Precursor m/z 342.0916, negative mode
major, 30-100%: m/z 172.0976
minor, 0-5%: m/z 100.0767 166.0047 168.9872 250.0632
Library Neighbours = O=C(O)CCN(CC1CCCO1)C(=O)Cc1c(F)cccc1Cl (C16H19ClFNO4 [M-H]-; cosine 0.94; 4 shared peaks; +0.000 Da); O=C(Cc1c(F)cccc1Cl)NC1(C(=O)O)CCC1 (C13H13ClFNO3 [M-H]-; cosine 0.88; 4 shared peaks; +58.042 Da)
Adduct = [M-H]-
Candidate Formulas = C16H19ClFNO4 (+0.6 ppm), C12H18ClN7OS (+2.0 ppm), C25H13NO (-2.4 ppm), C14H16ClF2N5O (-6.6 ppm), C14H27Cl2NS2 (+7.8 ppm); 78 CHNOPSFCl formulas within 10 ppm
Formula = C16H19ClFNO4
Fragments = 172.0976 C8H14NO3-
Smiles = O=C(O)CCN(C(=O)Cc1c(F)cccc1Cl)C1CCOCC1
Instrument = Bruker timsTOF Pro 2
Collision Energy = stepped 20/40/60 eV
Ccs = 187.4
